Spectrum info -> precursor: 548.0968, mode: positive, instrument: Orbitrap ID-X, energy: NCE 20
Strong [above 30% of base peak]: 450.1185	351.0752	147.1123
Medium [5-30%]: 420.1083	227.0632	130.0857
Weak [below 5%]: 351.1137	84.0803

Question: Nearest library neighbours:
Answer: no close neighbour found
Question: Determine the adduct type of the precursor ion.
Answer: [M+H]+
Question: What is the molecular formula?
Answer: C23H20F2N5O5PS
Question: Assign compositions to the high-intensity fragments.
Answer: 450.1185 C23H18F2N5OS+; 420.1083 C22H16F2N5S+
Question: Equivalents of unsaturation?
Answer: 16
Question: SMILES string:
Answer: CC(c1nc(-c2ccc(C#N)cc2)cs1)C(Cn1cncn1)(OCOP(=O)(O)O)c1ccc(F)cc1F
Question: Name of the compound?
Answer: Fosravuconazole
